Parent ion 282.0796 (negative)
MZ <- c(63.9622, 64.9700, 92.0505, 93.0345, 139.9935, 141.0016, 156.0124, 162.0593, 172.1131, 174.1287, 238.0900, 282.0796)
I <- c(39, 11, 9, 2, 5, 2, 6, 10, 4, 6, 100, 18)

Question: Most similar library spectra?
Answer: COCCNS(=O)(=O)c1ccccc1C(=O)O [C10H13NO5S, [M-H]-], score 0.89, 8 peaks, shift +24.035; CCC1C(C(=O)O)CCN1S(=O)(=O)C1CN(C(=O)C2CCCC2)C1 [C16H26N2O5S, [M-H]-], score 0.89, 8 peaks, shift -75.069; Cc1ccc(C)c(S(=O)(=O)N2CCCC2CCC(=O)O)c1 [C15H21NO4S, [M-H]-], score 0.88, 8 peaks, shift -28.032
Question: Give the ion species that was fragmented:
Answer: [M-H]-
Question: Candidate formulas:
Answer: C16H14ClN3 (-2.6 ppm), C13H17NO4S (-3.4 ppm), C17H9N5 (+3.8 ppm), C9H10F5N5 (+4.4 ppm); 13 CHNOPSFCl formulas within 5 ppm
Question: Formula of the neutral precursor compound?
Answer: C13H17NO4S
Question: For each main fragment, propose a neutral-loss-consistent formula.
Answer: 238.0900 C12H16NO2S-; 162.0593 C6H12NO2S-; 156.0124 C6H6NO2S-; 64.9700 HO2S-; 63.9622 O2S-
Question: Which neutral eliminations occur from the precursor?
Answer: CO2 (carbon dioxide) to 238.0900
Question: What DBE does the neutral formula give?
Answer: 6
Question: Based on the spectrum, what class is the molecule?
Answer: Benzene and substituted derivatives / Benzenesulfonamides
Question: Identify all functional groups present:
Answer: carboxylic acid; sulfonamide; benzene ring
Question: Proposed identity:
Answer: 4-(cyclohexylsulfamoyl)benzoic acid
Question: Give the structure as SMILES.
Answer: O=C(O)c1ccc(S(=O)(=O)NC2CCCCC2)cc1
Question: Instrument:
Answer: Orbitrap ID-X, MSn scans merged into one pseudo-MS2
Question: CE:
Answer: NCE 20/30/40/60 merged
